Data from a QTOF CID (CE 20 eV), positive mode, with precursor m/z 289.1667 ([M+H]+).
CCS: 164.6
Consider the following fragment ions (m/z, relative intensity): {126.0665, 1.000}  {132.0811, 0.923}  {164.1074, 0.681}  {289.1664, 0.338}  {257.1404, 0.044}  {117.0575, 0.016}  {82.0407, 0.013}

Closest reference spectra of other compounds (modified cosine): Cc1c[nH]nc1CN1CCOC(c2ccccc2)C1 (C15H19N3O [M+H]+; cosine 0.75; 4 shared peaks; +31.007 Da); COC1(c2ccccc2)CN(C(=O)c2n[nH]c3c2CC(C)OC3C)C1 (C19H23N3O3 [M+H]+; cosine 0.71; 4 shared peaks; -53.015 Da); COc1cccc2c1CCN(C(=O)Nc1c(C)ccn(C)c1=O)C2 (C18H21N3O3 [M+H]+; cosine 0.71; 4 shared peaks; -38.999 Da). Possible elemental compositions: C15H20N4O2 (+2.8 ppm), C13H25N2O3P (-3.0 ppm), C15H28OS2 (+4.4 ppm), C10H21ClN8 (+5.7 ppm); 16 CHNOPSFCl formulas within 10 ppm. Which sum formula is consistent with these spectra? C15H20N4O2. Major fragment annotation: 257.1404 C14H17N4O+, 164.1074 C10H14NO+, 132.0811 C9H10N+, 126.0665 C5H8N3O+. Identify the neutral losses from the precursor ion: CH4O (methanol) to 257.1404. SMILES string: COCCc1ccccc1NCc1nnc2n1CCOC2.
